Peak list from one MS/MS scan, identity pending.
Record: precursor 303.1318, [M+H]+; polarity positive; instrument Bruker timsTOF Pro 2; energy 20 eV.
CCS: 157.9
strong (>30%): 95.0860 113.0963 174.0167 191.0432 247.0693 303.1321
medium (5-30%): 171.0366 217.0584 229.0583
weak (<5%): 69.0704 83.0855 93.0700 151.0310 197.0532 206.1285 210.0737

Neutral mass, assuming [M+H]+: 303.1318 - 1.0073 = 302.1245 Da.
Elemental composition C14H17F3N2O2 (+1.0 ppm, RDBE 6), picked from 38 formulas within 10 ppm.
Consistent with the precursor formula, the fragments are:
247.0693 C10H10F3N2O2+, loss of C4H8
217.0584 C9H8F3N2O+, loss of C5H10O
191.0432 C7H6F3N2O+, loss of C7H12O
174.0167 C7H3F3NO+, loss of C7H15NO
171.0366 C7H5F2N2O+, loss of C7H13FO
113.0963 C7H13O+, loss of C7H5F3N2O
95.0860 C7H11+, loss of C7H7F3N2O2
Final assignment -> N-(2,2-dimethyloxan-4-yl)-2-(trifluoromethyl)pyridine-3-carboxamide, C14H17F3N2O2, CC1(C)CC(NC(=O)c2cccnc2C(F)(F)F)CCO1
